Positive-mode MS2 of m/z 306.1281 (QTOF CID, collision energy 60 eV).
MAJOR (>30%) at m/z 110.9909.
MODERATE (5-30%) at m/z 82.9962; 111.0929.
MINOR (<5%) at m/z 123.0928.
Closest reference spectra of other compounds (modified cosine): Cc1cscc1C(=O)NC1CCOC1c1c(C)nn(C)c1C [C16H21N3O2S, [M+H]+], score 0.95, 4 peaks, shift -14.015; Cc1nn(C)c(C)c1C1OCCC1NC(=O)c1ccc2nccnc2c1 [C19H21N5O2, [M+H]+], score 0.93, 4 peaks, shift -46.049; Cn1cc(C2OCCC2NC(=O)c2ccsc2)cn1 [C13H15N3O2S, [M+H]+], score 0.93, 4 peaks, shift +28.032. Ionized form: [M+H]+. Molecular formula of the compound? C15H19N3O2S. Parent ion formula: C15H20N3O2S+. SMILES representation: Cc1nn(C)c(C)c1C1OCCC1NC(=O)c1ccsc1.
